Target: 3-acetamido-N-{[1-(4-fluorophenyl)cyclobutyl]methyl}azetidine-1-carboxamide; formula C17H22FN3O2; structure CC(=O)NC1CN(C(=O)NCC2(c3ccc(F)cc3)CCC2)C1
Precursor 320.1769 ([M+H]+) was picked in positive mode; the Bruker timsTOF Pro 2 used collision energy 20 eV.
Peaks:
low [0-5%]:
180.119 [C11H15FN+]	163.092 [C11H12F+]
mid [5-30%]:
141.066 [C6H9N2O2+]	320.177 [C17H23FN3O2+]
high [30-100%]:
115.087 [C5H11N2O+]
CCS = 170.8
